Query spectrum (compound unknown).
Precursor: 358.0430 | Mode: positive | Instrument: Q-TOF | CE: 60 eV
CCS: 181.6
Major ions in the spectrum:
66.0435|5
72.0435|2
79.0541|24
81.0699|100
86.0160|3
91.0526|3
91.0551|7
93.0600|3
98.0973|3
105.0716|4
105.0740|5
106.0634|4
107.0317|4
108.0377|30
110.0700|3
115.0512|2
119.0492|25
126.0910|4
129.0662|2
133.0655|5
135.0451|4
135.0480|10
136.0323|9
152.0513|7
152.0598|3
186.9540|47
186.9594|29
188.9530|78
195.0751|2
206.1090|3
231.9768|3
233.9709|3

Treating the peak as [M+H]+ leaves a neutral of 358.0430 - 1.0073 = 357.0357 Da.
The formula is C15H17BrFNO3 (-5.2 ppm, RDBE 7).
Main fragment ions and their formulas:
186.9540 C7H5BrF+, loss of C8H13NO3
119.0492 C8H7O+, loss of C7H11BrFNO2
108.0377 C7H5F+, loss of C8H13BrNO3
81.0699 C6H9+, loss of C9H9BrFNO3
79.0541 C6H7+, loss of C9H11BrFNO3
Bond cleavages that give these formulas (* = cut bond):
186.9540 *Cc1ccc(F)c(Br)c1
108.0377 *Cc1ccc(F)c(*)c1
81.0699 *C1CCC(*)CC1
79.0541 *C1CCC(*)CC1
The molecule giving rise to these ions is O=C(Cc1ccc(F)c(Br)c1)NC1CCC(C(=O)O)CC1 (C15H17BrFNO3).
